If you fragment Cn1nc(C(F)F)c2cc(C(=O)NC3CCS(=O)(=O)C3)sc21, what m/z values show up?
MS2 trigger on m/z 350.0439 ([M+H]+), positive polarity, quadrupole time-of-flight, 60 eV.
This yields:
Product m/z	INTENSITY	Annotation
66.0343	54	C4H4N+
93.0452	3
95.9903	4
102.0159	10
110.0070	27
118.9773	5
120.9872	6
136.0110	12
137.0194	3
143.0425	8
145.9875	55
167.0072	4	C7H4FN2S+
187.0147	27
215.0094	100	C8H5F2N2OS+
217.0054	5
